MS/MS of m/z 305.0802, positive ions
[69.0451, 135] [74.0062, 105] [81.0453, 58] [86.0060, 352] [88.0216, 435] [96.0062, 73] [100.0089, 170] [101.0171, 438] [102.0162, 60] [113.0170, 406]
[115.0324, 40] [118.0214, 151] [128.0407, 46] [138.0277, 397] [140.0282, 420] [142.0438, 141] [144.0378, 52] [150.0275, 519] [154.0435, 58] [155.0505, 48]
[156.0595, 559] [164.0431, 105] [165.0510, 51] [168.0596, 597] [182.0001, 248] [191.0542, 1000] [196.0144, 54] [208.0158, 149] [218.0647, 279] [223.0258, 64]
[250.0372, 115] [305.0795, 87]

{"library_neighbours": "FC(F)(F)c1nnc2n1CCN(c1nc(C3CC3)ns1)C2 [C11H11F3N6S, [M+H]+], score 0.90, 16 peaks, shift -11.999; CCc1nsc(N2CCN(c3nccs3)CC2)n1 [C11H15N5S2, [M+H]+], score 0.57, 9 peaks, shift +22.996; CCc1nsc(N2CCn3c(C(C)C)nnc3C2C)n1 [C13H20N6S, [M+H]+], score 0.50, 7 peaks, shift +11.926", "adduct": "[M+H]+", "formula": "C10H11F3N6S", "groups": "trifluoromethyl", "name": "3-ethyl-5-[3-(trifluoromethyl)-5H,6H,7H,8H-[1,2,4]triazolo[4,3-a]pyrazin-7-yl]-1,2,4-thiadiazole", "smiles": "CCc1nsc(N2CCn3c(nnc3C(F)(F)F)C2)n1", "instrument": "Bruker timsTOF Pro 2", "collision_energy": "40 eV", "ccs": "161.9"}
